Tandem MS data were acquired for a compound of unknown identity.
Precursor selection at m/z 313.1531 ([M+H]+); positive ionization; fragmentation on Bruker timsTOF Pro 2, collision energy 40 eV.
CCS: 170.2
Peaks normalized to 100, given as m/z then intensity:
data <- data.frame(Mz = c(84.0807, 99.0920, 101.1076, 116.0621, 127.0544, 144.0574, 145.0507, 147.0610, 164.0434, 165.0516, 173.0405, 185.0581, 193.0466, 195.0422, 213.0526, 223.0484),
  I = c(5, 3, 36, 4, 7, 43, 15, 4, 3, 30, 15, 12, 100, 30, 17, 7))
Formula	C16H19F3N2O
Smiles	CC1CNCCN1C(=O)C1CC1c1ccccc1C(F)(F)F
